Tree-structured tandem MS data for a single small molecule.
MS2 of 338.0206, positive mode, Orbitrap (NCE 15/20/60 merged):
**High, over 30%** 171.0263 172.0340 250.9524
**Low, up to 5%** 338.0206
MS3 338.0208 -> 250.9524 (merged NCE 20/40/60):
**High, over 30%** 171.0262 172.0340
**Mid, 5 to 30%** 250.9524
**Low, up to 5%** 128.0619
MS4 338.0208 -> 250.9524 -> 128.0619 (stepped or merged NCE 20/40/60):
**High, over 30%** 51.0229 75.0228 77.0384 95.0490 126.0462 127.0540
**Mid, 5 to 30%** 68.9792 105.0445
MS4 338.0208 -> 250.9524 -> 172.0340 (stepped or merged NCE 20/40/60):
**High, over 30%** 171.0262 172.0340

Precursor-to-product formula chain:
C15H17BrNOS+ -(C4H9NO)-> C11H8BrS+ -(Br)-> C11H8S+
Adduct	[M+H]+
Formula	C15H16BrNOS
Smiles	Brc1cc(-c2ccccc2)c(CN2CCOCC2)s1
Name	4-[(5-bromo-3-phenyl-2-thienyl)methyl]morpholine
